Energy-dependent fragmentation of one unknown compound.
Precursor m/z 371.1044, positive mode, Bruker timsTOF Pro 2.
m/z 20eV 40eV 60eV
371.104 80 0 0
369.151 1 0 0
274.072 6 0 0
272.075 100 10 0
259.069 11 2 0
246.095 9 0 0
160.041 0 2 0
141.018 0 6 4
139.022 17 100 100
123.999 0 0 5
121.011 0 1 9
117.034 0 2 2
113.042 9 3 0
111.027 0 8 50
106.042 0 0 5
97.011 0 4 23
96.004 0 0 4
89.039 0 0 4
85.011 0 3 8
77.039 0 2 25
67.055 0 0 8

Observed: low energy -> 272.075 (C15H14NO2S+) base peak; high energy -> 139.022 (C7H7OS+) base peak.
Note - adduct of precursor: [M+H]+. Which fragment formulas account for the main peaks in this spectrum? 272.075 C15H14NO2S+, 259.069 C11H10F3N2O2+, 139.022 C7H7OS+, 111.027 C6H7S+, 97.011 C5H5S+, 77.039 C6H5+. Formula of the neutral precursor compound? C17H17F3N2O2S. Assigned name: 3-ethyl-N-{2-methyl-5-[(2,2,2-trifluoroethyl)carbamoyl]phenyl}thiophene-2-carboxamide. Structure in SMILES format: C(C)c1ccsc1C(=O)Nc1cc(C(=O)NCC(F)(F)F)ccc1C.
